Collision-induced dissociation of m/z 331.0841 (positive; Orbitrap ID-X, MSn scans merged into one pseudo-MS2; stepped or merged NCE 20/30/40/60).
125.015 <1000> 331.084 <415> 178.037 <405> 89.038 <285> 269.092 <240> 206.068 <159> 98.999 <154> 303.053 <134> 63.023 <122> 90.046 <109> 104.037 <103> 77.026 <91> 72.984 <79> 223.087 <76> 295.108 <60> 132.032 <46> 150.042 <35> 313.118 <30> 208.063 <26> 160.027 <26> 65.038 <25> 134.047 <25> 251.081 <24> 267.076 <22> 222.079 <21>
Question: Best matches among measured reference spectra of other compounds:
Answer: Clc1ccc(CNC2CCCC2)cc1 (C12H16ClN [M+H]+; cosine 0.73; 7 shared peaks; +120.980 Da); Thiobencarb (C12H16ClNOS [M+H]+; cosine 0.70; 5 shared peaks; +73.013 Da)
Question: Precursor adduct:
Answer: [M+H]+
Question: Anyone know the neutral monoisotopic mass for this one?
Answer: 330.0771
Question: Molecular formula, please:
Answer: C17H15ClN2O3
Question: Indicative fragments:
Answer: 125.015 = chlorobenzyl
Question: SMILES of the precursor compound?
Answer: CCOC(=O)c1cn2cccc(OCc3ccc(Cl)cc3)c2n1
